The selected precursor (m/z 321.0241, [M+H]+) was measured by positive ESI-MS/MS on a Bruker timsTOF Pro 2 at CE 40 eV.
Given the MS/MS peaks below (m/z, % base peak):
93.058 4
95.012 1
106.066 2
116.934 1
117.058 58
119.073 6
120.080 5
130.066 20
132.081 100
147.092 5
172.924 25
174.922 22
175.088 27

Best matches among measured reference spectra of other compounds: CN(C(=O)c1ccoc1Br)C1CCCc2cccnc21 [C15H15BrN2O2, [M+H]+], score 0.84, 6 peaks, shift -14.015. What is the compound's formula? C14H13BrN2O2. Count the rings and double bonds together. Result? 9. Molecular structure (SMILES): O=C(c1ccc(Br)o1)N1CCCC1c1ccccn1.
